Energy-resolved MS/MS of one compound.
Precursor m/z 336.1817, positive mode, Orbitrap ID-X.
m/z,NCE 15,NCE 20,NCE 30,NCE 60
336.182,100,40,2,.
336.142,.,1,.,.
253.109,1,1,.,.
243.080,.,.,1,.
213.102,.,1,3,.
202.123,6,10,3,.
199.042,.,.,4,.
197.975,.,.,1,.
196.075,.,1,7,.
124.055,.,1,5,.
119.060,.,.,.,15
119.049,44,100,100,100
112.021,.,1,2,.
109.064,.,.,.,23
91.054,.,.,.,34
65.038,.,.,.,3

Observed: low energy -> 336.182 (C19H22N5O+) base peak; high energy -> 119.049 (C8H7O+) base peak.
ADDUCT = [M+H]+
FRAGMENTS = 119.049 C8H7O+, 91.054 C7H7+
FORMULA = C19H21N5O
SMILES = Cc1ccc(C(=O)N2CCC(Nc3ncnn4cccc34)CC2)cc1
